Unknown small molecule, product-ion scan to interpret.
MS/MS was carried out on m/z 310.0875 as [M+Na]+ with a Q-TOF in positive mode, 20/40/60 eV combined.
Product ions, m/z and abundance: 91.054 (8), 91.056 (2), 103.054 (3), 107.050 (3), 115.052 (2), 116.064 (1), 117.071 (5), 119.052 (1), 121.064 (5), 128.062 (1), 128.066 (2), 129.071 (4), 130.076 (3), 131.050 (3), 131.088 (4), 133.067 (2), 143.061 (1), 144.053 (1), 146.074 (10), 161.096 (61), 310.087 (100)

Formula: C16H17NO2S
Smiles: COc1ccc(C(NC(=O)c2cccs2)C2CC2)cc1
